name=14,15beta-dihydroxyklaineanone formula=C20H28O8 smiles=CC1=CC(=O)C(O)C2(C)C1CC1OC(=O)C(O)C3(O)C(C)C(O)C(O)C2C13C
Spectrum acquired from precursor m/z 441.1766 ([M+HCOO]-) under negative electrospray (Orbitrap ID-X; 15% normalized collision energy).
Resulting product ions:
(44.9977 9) "CHO2-"
(377.1578 7)
(395.1686 100)
